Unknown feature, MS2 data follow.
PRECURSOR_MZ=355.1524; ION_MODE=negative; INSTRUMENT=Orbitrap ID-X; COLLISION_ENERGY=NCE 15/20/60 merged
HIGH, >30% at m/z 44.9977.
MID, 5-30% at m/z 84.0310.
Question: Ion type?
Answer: [M+HCOO]-
Question: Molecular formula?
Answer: C16H18N6O
Question: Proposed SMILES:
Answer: n1(NCc2ccc(OCc3cccc(C)c3)cc2)nnnc1N
